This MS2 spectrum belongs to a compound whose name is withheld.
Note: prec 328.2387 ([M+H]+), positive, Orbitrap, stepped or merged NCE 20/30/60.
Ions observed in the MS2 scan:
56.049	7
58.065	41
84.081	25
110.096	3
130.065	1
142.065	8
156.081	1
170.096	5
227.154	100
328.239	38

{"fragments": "227.154 C15H19N2+, 142.065 C10H8N+, 84.081 C5H10N+, 58.065 C3H8N+, 56.049 C3H6N+", "formula": "C20H29N3O", "rdbe": "8", "smiles": "CCC(C)NC(=O)C(C)N1CCC(c2c[nH]c3ccccc23)CC1"}
